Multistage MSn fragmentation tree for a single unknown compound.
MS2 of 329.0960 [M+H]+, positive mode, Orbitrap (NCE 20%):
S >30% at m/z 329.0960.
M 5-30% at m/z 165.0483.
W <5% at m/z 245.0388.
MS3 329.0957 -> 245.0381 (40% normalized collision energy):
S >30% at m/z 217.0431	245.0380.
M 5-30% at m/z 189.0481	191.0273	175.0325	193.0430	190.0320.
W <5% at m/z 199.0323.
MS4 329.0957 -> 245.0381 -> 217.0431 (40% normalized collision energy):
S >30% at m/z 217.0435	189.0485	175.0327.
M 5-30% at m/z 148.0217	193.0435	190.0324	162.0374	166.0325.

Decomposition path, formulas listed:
C17H17N2O3S+ -(C5H8O)-> C12H9N2O2S+ -(CO)-> C11H9N2OS+
Q: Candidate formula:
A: C17H16N2O3S
Q: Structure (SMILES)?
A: Cc1ccc2nc(NC(=O)C3C4CC5OC(=O)C3C5C4)sc2c1
